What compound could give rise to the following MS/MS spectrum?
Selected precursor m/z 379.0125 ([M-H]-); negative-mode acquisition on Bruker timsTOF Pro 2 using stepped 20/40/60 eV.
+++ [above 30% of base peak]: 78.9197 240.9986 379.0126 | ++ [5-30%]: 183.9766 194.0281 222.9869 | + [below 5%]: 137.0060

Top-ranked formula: C16H17BrN2O2S. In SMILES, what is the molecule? c1(C)cc(Br)ccc1NC(=O)CNC(=O)CCc1ccsc1.
